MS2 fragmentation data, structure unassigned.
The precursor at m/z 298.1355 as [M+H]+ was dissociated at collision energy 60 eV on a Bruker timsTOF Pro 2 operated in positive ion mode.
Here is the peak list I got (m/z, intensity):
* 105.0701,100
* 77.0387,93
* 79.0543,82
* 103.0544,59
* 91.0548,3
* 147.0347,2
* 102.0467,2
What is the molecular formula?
C17H16FN3O
Can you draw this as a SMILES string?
COCc1cccc(CNc2ncnc3c(F)cccc23)c1
